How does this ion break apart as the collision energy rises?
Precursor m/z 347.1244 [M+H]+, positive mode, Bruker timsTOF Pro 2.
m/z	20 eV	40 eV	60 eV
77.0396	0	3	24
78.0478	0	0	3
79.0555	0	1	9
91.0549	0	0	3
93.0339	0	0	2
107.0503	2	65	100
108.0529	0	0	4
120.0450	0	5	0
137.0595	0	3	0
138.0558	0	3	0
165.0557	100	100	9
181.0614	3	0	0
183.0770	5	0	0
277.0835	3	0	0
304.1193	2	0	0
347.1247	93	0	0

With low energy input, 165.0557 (C9H9O3+) is the prominent product ion; with high energy input, 107.0503 (C7H7O+) is.
Q: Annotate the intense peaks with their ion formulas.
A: 165.0557 C9H9O3+; 107.0503 C7H7O+; 77.0396 C6H5+
Q: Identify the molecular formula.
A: C17H18N2O6
Q: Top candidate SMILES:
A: O=C(O)COc1cccc(CNC(=O)c2ncoc2C2CCCO2)c1
